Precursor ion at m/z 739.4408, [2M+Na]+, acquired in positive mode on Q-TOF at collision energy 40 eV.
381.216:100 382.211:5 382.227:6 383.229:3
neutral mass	358.2256
formula	C21H30N2O3
